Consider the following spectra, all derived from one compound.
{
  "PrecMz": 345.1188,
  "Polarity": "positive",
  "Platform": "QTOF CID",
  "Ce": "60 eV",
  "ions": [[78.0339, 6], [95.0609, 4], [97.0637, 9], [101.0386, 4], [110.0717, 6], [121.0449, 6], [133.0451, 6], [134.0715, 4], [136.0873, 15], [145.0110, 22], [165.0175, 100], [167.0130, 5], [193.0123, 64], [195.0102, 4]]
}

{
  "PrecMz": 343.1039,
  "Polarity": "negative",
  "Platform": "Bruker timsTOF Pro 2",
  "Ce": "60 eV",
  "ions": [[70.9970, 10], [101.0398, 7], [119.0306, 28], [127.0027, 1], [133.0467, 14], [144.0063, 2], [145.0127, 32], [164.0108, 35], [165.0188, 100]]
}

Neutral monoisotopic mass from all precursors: 344.1115 from 345.1188 as [M+H]+, 344.1112 from 343.1039 as [M-H]-.
1. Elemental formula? C17H17FN4OS
2. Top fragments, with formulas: from the [M+H]+ precursor, 193.0123 C10H6FOS+; 165.0175 C9H6FS+; 145.0110 C9H5S+; 136.0873 C7H10N3+; 110.0717 C5H8N3+
3. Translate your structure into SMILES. Cc1c(C(=O)NC2CCc3nnc(C)n3C2)sc2cccc(F)c12
